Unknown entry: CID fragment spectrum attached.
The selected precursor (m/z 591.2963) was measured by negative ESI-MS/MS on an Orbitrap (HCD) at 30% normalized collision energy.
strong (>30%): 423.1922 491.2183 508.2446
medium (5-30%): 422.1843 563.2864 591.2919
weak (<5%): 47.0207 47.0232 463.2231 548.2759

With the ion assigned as [M-H]-, the free molecule has mass 591.2963 + 1.0073 = 592.3036.
Within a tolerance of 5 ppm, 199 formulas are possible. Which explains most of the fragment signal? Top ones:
C20H48N8O8S2 -0.1 ppm, 47%
C30H49N4O2PS2 +0.2 ppm, 79%
C22H45N10O5PS +0.5 ppm, 79%
C30H41N8O3P -0.6 ppm, 48%
C32H36N10O2 +2.2 ppm, 98%
The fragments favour C32H36N10O2 (+2.2 ppm; RDBE 20).
How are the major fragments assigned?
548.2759 C32H34N7O2-, loss of HN3
508.2446 C29H30N7O2-, loss of C3H5N3
491.2183 C29H27N6O2-, loss of C3H8N4
423.1922 C25H23N6O-, loss of C7H12N4O
Verdict: Targapremir-210, formula C32H36N10O2, SMILES CN1CCN(c2ccc3nc(-c4ccc5nc(-c6cccc(OCCCC(=O)NCCCN=[N+]=[N-])c6)[nH]c5c4)[nH]c3c2)CC1.
